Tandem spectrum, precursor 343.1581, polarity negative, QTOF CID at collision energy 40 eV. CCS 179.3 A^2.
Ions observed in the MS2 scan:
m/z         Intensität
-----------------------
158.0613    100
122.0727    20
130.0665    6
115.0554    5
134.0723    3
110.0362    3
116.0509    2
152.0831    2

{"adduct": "[M-H]-", "neutral_mass": "344.1649", "precursor_ion": "C18H20FN4O2-", "fragments": "158.0613 C10H8NO-; 134.0723 C7H8N3-; 130.0665 C9H8N-; 122.0727 C6H8N3-; 115.0554 C9H7-", "formula": "C18H21FN4O2", "rdbe": "10", "groups": "amide, benzene ring, aryl fluoride", "smiles": "Cc1nnc(C2OCCC2CNC(=O)C2(c3ccccc3F)CC2)[nH]1", "name": "1-(2-fluorophenyl)-N-{[(2S,3S)-2-(5-methyl-4H-1,2,4-triazol-3-yl)oxolan-3-yl]methyl}cyclopropane-1-carboxamide"}
